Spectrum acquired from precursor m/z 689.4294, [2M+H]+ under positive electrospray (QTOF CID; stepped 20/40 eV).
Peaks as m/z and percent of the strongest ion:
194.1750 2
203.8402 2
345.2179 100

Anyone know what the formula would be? C20H28N2O3
Precursor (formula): C40H57N4O6+
Exercise: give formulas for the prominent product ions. 345.2179 C20H29N2O3+
Which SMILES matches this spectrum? CN(CCC(=O)N1Cc2ccccc2C(C(=O)O)C1)C1CCCCC1
Assigned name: 2-{3-[cyclohexyl(methyl)amino]propanoyl}-1,2,3,4-tetrahydroisoquinoline-4-carboxylic acid
